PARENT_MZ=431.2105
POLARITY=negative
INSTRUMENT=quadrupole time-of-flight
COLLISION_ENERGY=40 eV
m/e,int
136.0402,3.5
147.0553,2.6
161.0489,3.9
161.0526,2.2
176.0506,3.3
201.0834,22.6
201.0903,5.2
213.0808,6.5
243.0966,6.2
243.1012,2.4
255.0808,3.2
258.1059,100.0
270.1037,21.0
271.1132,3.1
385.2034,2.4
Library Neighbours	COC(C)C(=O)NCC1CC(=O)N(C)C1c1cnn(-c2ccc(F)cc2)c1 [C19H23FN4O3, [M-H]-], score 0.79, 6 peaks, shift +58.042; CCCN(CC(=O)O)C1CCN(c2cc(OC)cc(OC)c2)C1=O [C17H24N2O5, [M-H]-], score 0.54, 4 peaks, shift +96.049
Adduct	[M+HCOO]-
Formula	C21H27FN4O2
Smiles	CC(C)CCC(=O)NCC1CC(=O)N(C)C1c1cnn(-c2ccc(F)cc2)c1
